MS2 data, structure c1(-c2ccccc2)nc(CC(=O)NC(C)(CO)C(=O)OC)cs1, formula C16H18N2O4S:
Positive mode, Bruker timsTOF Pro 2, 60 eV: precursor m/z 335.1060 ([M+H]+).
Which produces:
#m/z|abundance (%)|Ion
174.038|100|C10H8NS+
104.050|91|
70.996|43|
147.027|13|
188.054|10|
74.061|7|C3H8NO+
77.039|6|C6H5+
85.029|4|C4H5O2+
202.033|4|C11H8NOS+
103.055|3|
133.011|3|
84.045|2|C4H6NO+
CCS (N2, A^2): 178.8
